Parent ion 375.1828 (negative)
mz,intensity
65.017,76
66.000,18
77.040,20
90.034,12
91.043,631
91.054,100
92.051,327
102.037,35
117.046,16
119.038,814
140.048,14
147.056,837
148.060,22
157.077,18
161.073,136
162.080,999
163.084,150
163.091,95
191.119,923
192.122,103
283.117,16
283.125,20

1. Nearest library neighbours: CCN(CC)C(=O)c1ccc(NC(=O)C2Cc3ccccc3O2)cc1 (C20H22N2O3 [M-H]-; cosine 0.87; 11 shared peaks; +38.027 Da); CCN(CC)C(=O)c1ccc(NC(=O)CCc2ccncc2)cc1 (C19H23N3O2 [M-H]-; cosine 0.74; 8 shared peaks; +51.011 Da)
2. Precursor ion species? [M-H]-
3. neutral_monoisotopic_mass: 376.1899
4. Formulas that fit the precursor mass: C22H24N4O2 (+0.4 ppm), C20H29N2O3P (-4.0 ppm), C14H28F4N4OS (-5.1 ppm), C10H21F5N10 (+8.0 ppm), C20H34Cl2O2 (-9.3 ppm); 68 CHNOPSFCl formulas within 10 ppm
5. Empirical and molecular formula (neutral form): C22H24N4O2
6. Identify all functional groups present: amide, benzene ring, pyrazole
7. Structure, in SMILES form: CCN(CC)C(=O)c1ccc(NC(=O)c2cnn(Cc3ccccc3)c2)cc1
8. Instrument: Bruker timsTOF Pro 2
9. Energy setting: 60 eV
10. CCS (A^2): 210.5
